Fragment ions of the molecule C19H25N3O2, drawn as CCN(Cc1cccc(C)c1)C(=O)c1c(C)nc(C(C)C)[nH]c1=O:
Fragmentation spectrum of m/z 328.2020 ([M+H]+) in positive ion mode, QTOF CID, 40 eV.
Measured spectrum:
dominant, >30% at m/z 105.071.
intermediate, 5-30% at m/z 77.040, 79.055, 103.055, 179.082.
minor, <5% at m/z 165.103, 257.166.
